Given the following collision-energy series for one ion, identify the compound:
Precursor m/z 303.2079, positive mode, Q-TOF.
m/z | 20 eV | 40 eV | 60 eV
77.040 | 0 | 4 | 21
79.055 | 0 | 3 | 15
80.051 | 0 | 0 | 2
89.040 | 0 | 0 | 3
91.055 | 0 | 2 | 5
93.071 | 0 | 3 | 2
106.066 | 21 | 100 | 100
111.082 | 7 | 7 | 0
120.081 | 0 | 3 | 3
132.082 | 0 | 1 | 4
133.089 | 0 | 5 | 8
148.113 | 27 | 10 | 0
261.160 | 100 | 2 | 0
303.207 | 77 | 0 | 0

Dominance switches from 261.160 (C15H21N2O2+) to 106.066 (C7H8N+) across the collision energy range.
adduct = [M+H]+
formula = C18H26N2O2
smiles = CC1(C(=O)NCc2cccc(NC(C)C)c2)CC2CCC1O2
